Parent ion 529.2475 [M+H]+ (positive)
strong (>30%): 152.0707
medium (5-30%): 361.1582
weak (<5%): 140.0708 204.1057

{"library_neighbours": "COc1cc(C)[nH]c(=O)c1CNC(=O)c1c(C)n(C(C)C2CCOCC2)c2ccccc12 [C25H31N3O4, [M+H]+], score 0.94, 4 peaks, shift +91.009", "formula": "C27H36N4O5S", "fragments": "361.1582 C19H25N2O3S+, 204.1057 C9H18NO2S+, 152.0707 C8H10NO2+, 140.0708 C7H10NO2+", "smiles": "CCS(=O)(=O)N1CCC(C(C)n2c(C)c(C(=O)NCc3c(OC)cc(C)[nH]c3=O)c3ccccc32)CC1", "instrument": "Orbitrap ID-X", "collision_energy": "NCE 30%"}
